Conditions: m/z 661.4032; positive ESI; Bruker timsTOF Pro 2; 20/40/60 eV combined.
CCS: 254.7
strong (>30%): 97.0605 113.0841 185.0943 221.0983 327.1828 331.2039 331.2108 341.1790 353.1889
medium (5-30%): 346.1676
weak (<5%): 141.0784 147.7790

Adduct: [2M+H]+. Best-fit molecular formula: C16H30N2O3S. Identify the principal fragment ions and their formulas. 331.2039 C16H31N2O3S+. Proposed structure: CC(=O)N(CC1CCCN1S(=O)(=O)CCC(C)(C)C)C1CC1. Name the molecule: N-cyclopropyl-N-{[1-(3,3-dimethylbutanesulfonyl)pyrrolidin-2-yl]methyl}acetamide.
